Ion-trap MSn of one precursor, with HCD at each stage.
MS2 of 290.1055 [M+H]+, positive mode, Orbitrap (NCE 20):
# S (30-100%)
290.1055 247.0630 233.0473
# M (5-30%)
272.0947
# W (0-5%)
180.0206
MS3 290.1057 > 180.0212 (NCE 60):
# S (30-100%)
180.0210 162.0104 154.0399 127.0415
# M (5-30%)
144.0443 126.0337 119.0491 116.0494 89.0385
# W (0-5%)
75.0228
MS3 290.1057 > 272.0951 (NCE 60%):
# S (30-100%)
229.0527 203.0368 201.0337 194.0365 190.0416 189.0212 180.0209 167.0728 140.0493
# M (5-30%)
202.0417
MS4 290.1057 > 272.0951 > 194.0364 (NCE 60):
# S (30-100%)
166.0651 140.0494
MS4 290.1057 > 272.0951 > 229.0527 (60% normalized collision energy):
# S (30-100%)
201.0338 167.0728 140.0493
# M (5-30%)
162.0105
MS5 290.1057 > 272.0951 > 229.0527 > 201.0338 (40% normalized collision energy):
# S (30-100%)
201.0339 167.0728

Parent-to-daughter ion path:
C15H17ClN3O+ -(H2O)-> C15H15ClN3+ -(C2H5N)-> C13H10ClN2+ -(CH2N)-> C12H8ClN+
Formula	C15H16ClN3O
Smiles	c1ccc2nc(C(=O)N3CCN(C)CC3)cc(Cl)c2c1
